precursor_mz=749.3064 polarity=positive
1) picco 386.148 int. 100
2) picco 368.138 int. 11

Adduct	[2M+Na]+
Neutral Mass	363.1583
Formula	C21H21N3O3
Fragments	386.148 C21H21N3NaO3+, 368.138 C21H19N3NaO2+
Instrument	Bruker timsTOF Pro 2
Collision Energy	40 eV
Ccs	270.0
